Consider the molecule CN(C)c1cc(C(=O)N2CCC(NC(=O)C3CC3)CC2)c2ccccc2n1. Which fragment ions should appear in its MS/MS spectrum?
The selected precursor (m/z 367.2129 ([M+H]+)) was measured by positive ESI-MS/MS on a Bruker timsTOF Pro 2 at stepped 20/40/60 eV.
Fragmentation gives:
128.0499 42 (C9H6N+), 129.0570 38 (C9H7N+), 130.0655 169 (C9H8N+), 144.0812 174, 156.0685 44 (C10H8N2+), 170.0838 43 (C11H10N2+), 171.0921 434 (C11H11N2+), 173.1068 71 (C11H13N2+), 199.0871 302 (C12H11N2O+), 228.1134 38 (C13H14N3O+), 299.1870 66 (C17H23N4O+), 367.2137 999 (C21H27N4O2+)
